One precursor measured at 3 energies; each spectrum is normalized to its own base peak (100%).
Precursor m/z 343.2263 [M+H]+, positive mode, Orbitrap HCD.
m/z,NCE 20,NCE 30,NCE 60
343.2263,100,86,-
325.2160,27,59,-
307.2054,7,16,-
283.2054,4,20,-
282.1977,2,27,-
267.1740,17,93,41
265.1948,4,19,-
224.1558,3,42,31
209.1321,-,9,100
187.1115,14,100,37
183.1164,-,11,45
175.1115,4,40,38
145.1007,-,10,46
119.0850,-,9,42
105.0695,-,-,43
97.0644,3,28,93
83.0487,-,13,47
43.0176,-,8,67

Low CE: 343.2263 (C22H31O3+) most intense. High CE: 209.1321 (C16H17+) most intense.
FRAGMENTS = 325.2160 C22H29O2+, 307.2054 C22H27O+, 283.2054 C20H27O+, 282.1977 C20H26O+, 267.1740 C19H23O+, 265.1948 C20H25+, 224.1558 C17H20+, 209.1321 C16H17+
FORMULA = C22H30O3
CLASS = Pregnane steroids
NAME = megestrol
SMILES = CC(=O)C1(O)CCC2C3C=C(C)C4=CC(=O)CCC4(C)C3CCC21C
